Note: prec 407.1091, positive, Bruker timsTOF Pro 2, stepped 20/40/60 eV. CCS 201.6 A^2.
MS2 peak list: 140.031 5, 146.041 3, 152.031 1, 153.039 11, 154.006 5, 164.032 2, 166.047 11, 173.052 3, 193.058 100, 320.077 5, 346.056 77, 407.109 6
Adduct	[M+H]+
Formula	C19H17ClF2N4O2
Smiles	O=C(NCCO)c1ccc(NCc2ccn(-c3ccc(F)cc3F)n2)cc1Cl
